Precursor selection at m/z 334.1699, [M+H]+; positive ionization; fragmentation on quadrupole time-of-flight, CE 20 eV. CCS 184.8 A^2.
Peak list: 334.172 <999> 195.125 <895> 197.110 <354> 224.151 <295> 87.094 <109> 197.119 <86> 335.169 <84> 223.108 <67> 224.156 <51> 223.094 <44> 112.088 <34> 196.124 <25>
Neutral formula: C16H23N5OS. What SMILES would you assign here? c1nn(CC)cc1NC(=O)NCC(C)N1CCc2sccc2C1.
